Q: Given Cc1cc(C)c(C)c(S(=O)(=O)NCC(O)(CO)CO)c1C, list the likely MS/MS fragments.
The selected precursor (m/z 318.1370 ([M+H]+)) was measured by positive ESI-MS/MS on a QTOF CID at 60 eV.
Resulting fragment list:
major	105.071,133.102 [C10H13+],91.055,117.071 [C9H9+],118.078 [C9H10+],115.055 [C9H7+]
moderate	77.040 [C6H5+],103.055
